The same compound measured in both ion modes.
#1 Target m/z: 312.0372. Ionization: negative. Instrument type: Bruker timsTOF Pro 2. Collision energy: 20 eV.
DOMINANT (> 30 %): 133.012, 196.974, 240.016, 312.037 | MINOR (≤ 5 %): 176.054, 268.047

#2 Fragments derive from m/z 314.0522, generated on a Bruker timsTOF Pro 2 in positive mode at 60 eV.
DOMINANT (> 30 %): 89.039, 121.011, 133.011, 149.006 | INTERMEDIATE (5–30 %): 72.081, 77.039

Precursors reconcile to 313.0445 from 312.0372 as [M-H]-; 313.0449 from 314.0522 as [M+H]+.
Q: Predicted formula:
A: C13H15NO4S2
Q: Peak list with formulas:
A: from the [M-H]- precursor, 240.016 C10H10NO2S2-; 196.974 C8H5O2S2-; 133.012 C8H5S-
Q: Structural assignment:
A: CCN(C(C)C(=O)O)S(=O)(=O)c1csc2ccccc12
